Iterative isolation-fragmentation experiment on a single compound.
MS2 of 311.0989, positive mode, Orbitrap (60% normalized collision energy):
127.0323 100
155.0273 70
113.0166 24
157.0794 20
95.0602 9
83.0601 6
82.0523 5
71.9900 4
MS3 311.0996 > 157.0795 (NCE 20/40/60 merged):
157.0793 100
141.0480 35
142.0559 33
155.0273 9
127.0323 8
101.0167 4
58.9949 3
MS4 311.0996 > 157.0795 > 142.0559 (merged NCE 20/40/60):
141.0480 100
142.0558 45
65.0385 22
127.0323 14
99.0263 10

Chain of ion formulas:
C13H19N4OS2+ -(C6H6N2OS)-> C7H13N2S+ -(CH3)-> C6H10N2S+
Adduct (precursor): [M+H]+. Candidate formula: C13H18N4OS2. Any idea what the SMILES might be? Cn1ccnc1SCC(=O)Nc1nc(C(C)(C)C)cs1. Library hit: N-(4-tert-butyl-1,3-thiazol-2-yl)-2-[(1-methyl-1H-imidazol-2-yl)sulfanyl]acetamide.
